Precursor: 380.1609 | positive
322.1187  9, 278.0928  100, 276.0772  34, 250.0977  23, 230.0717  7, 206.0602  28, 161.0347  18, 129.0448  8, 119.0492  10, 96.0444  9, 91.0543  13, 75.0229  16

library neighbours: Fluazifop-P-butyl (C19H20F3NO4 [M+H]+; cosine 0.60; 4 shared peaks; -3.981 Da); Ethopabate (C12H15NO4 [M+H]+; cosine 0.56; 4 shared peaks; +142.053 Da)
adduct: [M+H]+
candidate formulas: C21H27ClFNS (-0.1 ppm), C11H25ClF3N7S (+0.9 ppm), C21H21N3O4 (+1.1 ppm), C11H27FN3O8P (+4.3 ppm); 44 CHNOPSFCl formulas within 5 ppm
formula: C21H21N3O4
fragments: 322.1187 C18H16N3O3+, 278.0928 C16H12N3O2+, 276.0772 C16H10N3O2+, 250.0977 C15H12N3O+, 75.0229 C6H3+
smiles: C#Cc1cccc(Nc2ncnc3cc(OCCOC)c(OCCO)cc23)c1
instrument: Orbitrap ID-X, MSn scans merged into one pseudo-MS2
collision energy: stepped or merged NCE 20/40/45/60
